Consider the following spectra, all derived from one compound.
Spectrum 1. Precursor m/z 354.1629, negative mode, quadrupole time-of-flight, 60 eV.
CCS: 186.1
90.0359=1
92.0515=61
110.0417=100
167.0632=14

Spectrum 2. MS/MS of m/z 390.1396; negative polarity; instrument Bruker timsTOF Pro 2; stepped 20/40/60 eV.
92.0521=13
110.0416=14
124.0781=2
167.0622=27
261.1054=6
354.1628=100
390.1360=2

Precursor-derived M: 355.1702 from 354.1629 as [M-H]-; 355.1702 from 390.1396 as [M+Cl]-.
formula: C20H22FN3O2
fragments: from the [M+Cl]- precursor, 354.1628 C20H21FN3O2-, 167.0622 C8H8FN2O-, 110.0416 C6H5FN-
smiles: O=C(CN1CCC(C(=O)Nc2ccccc2)CC1)Nc1ccc(F)cc1
name: 1-{[(4-fluorophenyl)carbamoyl]methyl}-N-phenylpiperidine-4-carboxamide
